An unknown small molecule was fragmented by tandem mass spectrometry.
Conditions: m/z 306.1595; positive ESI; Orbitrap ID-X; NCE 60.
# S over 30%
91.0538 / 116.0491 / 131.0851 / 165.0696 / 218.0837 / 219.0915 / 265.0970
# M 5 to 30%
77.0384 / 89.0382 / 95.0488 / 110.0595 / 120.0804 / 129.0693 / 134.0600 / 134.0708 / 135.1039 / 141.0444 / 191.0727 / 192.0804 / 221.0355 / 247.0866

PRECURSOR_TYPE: [M+H]+. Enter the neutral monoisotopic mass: 305.1528. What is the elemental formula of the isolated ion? C19H20N3O+. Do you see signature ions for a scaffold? 77.0384 = phenyl. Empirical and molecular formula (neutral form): C19H19N3O. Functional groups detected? amide; benzene ring; pyrazole. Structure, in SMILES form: CCN(C)C(=O)c1cc(-c2ccccc2)n(-c2ccccc2)n1.
